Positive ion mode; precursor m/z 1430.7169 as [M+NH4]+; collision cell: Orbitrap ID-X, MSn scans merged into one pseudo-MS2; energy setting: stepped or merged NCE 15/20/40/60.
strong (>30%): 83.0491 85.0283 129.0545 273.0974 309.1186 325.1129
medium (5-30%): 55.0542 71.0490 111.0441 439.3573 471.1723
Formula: C66H108O32
Smiles: CC1OC(OC2C(CO)OC(OCC3OC(OC(=O)C45CCC(C)(C)CC4C4=CCC6C7(C)CCC(OC8OC(CO)C(O)C(OC9OC(CO)C(O)C(O)C9O)C8O)C(C)(C)C7CCC6(C)C4(C)CC5)C(O)C(O)C3O)C(O)C2O)C(O)C(O)C1OC1OC(CO)C(O)C(O)C1O
